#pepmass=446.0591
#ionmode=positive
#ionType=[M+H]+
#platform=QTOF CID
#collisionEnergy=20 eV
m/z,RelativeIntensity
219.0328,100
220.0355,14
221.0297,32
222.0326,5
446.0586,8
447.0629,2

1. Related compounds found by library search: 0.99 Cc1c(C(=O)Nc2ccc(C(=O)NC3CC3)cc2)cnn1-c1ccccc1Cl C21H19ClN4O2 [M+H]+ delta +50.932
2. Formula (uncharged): C20H14Cl2FN5O2
3. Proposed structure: Cc1nn(-c2ccc(Cl)cc2)cc1C(=O)NCc1noc(-c2ccc(Cl)cc2F)n1
